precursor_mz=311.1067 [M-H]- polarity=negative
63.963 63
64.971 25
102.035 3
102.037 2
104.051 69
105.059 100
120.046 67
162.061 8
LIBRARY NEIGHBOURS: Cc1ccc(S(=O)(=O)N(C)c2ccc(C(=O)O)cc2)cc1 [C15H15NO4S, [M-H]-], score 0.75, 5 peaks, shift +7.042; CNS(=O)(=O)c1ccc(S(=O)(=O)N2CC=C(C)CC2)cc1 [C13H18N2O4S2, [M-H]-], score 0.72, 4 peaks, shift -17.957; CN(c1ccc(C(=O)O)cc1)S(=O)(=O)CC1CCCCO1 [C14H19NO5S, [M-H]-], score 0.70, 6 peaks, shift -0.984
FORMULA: C14H20N2O4S
FRAGMENTS: 120.046 C7H6NO-, 105.059 C7H7N-, 104.051 C7H6N-
SMILES: CC1CCCN(S(=O)(=O)N(C)c2ccc(C(=O)O)cc2)C1
INSTRUMENT: Bruker timsTOF Pro 2
COLLISION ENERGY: 60 eV
CCS: 178.0
